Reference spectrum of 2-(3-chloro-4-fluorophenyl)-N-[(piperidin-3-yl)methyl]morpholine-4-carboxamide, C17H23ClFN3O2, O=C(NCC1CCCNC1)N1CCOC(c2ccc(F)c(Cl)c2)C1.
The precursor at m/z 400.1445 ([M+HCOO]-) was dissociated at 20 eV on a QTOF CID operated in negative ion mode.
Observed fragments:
# S (> 30 %)
214.044	354.138
# M (5–30 %)
171.004
